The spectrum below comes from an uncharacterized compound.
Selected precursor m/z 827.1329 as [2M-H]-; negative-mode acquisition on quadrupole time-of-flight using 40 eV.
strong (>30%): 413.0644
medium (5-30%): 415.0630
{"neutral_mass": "414.0708", "formula": "C20H18N2O4S2", "rdbe": "13", "groups": "amide; aniline nitrogen; sulfonamide; benzene ring; thiophene", "smiles": "CS(=O)(=O)Nc1cccc(CNC(=O)c2cc3c(s2)-c2ccccc2OC3)c1"}
